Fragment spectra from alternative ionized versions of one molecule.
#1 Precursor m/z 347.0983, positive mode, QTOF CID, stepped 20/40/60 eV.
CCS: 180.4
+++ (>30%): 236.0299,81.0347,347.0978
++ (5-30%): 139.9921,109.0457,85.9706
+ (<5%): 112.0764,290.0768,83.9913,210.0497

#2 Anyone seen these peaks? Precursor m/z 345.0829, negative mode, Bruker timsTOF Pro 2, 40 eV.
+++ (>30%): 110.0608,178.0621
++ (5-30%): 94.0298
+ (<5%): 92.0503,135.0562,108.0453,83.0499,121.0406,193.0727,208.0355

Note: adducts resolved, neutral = 346.0910 from 347.0983 as [M+H]+; 346.0902 from 345.0829 as [M-H]-.
FORMULA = C16H15FN4O2S
FRAGMENTS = from the [M+H]+ precursor, 236.0299 C10H7FN3OS+; 112.0764 C6H10NO+; 109.0457 C7H6F+
SMILES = c1cc(F)cc(Cc2nnc(NC(=O)N(C)Cc3ccco3)s2)c1
